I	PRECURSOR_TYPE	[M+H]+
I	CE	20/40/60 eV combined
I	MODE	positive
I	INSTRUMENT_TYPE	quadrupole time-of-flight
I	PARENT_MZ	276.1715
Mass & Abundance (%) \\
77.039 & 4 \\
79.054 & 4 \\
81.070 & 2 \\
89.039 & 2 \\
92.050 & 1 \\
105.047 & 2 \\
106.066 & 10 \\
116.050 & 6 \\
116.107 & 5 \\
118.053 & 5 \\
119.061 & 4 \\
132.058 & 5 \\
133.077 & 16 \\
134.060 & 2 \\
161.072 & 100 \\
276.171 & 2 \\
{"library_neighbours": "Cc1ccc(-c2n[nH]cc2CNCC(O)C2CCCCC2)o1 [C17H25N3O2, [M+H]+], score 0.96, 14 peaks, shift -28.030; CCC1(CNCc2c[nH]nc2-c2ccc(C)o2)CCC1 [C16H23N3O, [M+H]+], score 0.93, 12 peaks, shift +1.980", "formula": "C15H21N3O2", "smiles": "o1c(C)ccc1-c1n[nH]cc1CNCC1(CCO)CC1"}
